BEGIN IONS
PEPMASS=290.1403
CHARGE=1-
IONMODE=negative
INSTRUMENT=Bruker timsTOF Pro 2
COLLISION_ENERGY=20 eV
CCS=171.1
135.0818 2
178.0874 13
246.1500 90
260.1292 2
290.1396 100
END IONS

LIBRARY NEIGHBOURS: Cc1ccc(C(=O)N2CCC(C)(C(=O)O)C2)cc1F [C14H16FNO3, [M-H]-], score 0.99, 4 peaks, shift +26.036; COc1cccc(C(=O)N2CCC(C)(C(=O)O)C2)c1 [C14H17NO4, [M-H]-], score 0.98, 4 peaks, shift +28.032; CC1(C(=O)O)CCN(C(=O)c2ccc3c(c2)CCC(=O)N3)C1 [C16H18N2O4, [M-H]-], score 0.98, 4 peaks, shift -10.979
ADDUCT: [M-H]-
NEUTRAL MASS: 291.1471
FORMULA: C16H21NO4
FRAGMENTS: 246.1500 C15H20NO2-; 178.0874 C10H12NO2-
SMILES: c1ccc(C(=O)N2CCC(C)(C(=O)O)C2)cc1OCCC
NAME: 3-methyl-1-(3-propoxybenzoyl)pyrrolidine-3-carboxylic acid
